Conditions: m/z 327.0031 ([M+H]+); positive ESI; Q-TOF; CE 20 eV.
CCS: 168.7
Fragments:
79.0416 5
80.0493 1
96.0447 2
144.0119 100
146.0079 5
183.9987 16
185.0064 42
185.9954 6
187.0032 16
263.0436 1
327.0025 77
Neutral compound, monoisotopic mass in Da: 325.9950
Identify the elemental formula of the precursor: C13H12ClN2O2S2+
What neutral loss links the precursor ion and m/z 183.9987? C5H5NO2S
Give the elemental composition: C13H11ClN2O2S2
Functional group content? aniline nitrogen, sulfonamide, thioether, benzene ring, pyridine, aryl chloride
Name: 6-chloro-4-(pyridine-3-sulfonyl)-3,4-dihydro-2H-1,4-benzothiazine
Best-matching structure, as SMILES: O=S(=O)(c1cccnc1)N1CCSc2ccc(Cl)cc21
